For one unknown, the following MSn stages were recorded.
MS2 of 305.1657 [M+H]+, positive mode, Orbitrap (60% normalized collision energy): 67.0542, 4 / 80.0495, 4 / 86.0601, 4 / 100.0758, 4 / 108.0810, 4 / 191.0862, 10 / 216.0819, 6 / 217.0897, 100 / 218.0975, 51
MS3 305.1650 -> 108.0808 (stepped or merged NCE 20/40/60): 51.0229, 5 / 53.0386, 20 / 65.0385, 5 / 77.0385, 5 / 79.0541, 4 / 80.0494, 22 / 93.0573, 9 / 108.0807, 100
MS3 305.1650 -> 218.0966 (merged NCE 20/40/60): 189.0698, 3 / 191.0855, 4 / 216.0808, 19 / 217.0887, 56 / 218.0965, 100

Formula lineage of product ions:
C20H21N2O+ -(C13H11NO)-> C7H10N+
C20H21N2O+ -(C4H9NO)-> C16H12N+
Formula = C20H20N2O
Smiles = C(#CCn1c2ccccc2c2ccccc21)CN1CCOCC1
Name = 4-(4-carbazol-9-ylbut-2-ynyl)morpholine
